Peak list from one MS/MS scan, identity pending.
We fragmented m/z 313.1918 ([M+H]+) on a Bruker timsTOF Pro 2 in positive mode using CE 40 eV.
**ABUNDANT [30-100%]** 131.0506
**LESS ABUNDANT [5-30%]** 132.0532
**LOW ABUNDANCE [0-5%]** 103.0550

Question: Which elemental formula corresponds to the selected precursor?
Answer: C19H25N2O2+
Question: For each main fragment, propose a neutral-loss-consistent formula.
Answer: 131.0506 C9H7O+
Question: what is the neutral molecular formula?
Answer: C19H24N2O2
Question: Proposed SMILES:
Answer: CC1CN(C(=O)C2CC2)CCC1NCc1cc2ccccc2o1
Question: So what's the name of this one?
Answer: N-[(1-benzofuran-2-yl)methyl]-1-cyclopropanecarbonyl-3-methylpiperidin-4-amine
